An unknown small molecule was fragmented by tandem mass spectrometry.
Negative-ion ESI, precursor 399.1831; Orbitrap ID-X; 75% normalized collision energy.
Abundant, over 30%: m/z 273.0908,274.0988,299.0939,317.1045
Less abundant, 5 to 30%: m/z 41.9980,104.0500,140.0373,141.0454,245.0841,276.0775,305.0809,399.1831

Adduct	[M-H]-
Fragments	317.1045 C18H13N4O2-, 299.0939 C18H11N4O-, 274.0988 C17H12N3O-
Formula	C24H24N4O2
Rdbe	15
Groups	amide; benzene ring; pyridine; pyrazole
Smiles	Cc1ccc(-n2[nH]c3c(cnc4ccc(C(=O)NC5CCCCC5)cc43)c2=O)cc1
